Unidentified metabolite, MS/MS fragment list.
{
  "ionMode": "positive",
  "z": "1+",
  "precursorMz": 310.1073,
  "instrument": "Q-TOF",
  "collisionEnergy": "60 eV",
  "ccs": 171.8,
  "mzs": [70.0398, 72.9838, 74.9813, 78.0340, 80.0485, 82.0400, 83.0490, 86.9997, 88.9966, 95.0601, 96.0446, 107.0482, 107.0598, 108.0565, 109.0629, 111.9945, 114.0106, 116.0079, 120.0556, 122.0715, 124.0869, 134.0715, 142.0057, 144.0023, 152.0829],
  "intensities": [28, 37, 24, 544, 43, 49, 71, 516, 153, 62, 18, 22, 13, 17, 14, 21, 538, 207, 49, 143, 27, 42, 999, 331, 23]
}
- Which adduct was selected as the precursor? [M+H]+
- Uncharged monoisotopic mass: 309.0993
- Formula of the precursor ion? C13H17ClN5O2+
- Key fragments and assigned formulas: 142.0057 C6H5ClNO+, 122.0715 C6H8N3+, 114.0106 C5H5ClN+, 83.0490 C5H7O+, 78.0340 C5H4N+
- Identify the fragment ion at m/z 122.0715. C6H8N3+
- Fragment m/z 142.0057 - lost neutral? C7H12N4O
- Molecular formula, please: C13H16ClN5O2
- double_bond_equivalents: 8
- Groups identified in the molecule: amide; aryl chloride
- SMILES: Cn1cc(Cl)cc1C(=O)NCC1CCOC1c1ncn[nH]1
- Best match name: 4-chloro-1-methyl-N-{[(2S,3S)-2-(1H-1,2,4-triazol-5-yl)oxolan-3-yl]methyl}-1H-pyrrole-2-carboxamide
